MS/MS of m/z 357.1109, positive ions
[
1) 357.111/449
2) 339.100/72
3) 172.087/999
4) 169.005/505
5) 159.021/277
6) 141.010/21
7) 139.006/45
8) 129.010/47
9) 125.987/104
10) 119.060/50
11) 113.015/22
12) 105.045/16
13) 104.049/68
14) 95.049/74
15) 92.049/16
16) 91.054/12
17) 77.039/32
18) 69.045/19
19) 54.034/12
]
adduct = [M+H]+
neutral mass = 356.1040
formula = C18H17ClN4O2
fragments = 339.100 C18H16ClN4O+; 172.087 C10H10N3+; 169.005 C8H6ClO2+; 129.010 C6H6ClO+; 125.987 C6H3ClO+; 104.049 C7H6N+; 77.039 C6H5+
neutral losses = H2O (water) to 339.100
diagnostic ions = 77.039 = phenyl
smiles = COc1cc(Cl)cc(C(=O)NCCc2nc(-c3ccccc3)n[nH]2)c1
instrument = Orbitrap ID-X
collision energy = merged NCE 20/30/60
